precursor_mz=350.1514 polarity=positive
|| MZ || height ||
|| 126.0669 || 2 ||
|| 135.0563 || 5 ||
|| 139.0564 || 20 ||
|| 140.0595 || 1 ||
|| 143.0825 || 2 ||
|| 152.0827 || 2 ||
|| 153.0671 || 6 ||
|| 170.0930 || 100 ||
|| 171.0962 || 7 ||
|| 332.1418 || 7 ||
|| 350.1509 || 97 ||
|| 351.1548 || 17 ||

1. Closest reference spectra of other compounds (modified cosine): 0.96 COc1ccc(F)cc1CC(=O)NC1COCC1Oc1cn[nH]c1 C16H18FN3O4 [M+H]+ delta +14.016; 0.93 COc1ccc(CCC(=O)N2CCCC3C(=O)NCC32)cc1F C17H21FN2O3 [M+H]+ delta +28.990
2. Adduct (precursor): [M+H]+
3. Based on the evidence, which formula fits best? C17H20FN3O4
4. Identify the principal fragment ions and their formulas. 332.1418 C17H19FN3O3+; 139.0564 C8H8FO+
5. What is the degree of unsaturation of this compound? 9
6. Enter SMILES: COc1ccc(CCC(=O)NC2COCC2Oc2cn[nH]c2)cc1F
7. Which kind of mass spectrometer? Bruker timsTOF Pro 2
8. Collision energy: 20 eV
9. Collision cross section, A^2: 172.9
